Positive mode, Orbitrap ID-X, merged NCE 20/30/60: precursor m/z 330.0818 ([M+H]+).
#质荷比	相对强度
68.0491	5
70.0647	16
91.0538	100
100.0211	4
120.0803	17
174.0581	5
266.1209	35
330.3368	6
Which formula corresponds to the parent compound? C14H19NO4S2. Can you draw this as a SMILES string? COC(=O)CSC1CCN(S(=O)(=O)Cc2ccccc2)C1.
